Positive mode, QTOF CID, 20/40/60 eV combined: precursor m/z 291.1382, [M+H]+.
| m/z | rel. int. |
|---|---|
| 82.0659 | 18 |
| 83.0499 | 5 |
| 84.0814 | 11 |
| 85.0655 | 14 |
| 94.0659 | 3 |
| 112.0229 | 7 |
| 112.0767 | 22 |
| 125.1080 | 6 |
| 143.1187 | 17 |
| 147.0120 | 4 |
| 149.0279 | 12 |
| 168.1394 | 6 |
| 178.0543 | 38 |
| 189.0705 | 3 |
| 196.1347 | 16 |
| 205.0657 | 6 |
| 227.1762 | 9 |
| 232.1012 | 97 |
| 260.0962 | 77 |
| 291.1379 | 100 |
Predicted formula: C12H22N2O4S. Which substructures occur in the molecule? amide, sulfonamide, piperidine. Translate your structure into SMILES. CNC(=O)C1CCN(S(=O)(=O)CC2CCCO2)CC1.
